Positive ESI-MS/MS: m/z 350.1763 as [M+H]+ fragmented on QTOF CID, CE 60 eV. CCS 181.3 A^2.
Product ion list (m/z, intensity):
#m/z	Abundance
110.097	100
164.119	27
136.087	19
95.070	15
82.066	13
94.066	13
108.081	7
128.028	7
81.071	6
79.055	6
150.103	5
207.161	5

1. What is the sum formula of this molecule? C15H23N7OS
2. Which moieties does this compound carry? amide, tertiary amine, piperidine
3. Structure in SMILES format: n1c(C)nc(C)n1CC1CCCN(CC(=O)Nc2nnc(C)s2)C1
